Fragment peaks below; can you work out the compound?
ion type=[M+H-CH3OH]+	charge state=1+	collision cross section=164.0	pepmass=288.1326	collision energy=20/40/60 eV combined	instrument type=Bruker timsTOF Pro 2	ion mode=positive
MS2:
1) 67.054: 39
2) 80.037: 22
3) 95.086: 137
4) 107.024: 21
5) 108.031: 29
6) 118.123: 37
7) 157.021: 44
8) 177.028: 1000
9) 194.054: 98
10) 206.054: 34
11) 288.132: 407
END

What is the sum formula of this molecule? C14H20F3N3O2. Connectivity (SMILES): COC1(CNC(=O)c2cnn(CC(F)(F)F)c2)CCCCC1.
